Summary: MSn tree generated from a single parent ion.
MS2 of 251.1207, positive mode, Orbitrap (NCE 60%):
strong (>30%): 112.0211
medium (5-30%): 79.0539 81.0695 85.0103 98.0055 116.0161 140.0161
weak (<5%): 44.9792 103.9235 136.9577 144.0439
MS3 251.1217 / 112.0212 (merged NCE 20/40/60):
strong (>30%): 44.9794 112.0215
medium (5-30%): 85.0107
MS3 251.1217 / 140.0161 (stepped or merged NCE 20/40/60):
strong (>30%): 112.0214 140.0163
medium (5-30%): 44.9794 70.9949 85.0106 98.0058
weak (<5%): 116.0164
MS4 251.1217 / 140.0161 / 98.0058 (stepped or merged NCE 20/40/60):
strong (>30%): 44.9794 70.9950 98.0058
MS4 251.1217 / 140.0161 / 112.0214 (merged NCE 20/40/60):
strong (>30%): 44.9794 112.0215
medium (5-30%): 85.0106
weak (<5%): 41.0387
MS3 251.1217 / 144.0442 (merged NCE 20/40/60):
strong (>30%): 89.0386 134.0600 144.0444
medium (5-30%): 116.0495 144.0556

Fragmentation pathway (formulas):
C13H19N2OS+, minus C8H13NO gives C5H6NS+
C13H19N2OS+, minus C7H13N gives C6H6NOS+, minus C2H2O gives C4H4NS+
C13H19N2OS+, minus C7H13N gives C6H6NOS+, minus CO gives C5H6NS+
Adduct: [M+H-H2O]+
Formula: C13H20N2O2S
Smiles: CN(CC1(O)CCCC1)C(=O)CCc1cscn1
